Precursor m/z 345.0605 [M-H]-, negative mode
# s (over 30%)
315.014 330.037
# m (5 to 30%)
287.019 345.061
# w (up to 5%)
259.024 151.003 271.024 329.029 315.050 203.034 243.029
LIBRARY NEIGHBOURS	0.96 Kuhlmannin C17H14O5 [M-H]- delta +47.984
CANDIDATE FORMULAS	C12H23ClO5S2 (+0.7 ppm), C11H23O6PS2 (+1.2 ppm), C17H13F2N2O2P (-1.4 ppm), C17H14O8 (-3.2 ppm), C13H16ClFN4O2S (+3.2 ppm); 62 CHNOPSFCl formulas within 5 ppm
FORMULA	C17H14O8
FRAGMENTS	330.037 C16H10O8-, 315.014 C15H7O8-, 287.019 C14H7O7-
CLASS	Phenylpropanoids and polyketides / Flavonoids
NP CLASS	Shikimates and Phenylpropanoids / Flavonoids
SMILES	COc1cc(-c2oc3cc(O)cc(O)c3c(=O)c2O)cc(OC)c1O
NAME	Syringetin
REPORTED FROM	Pinus halepensis, Pinus brutia
INSTRUMENT	Orbitrap ID-X
COLLISION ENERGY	45% (normalized)
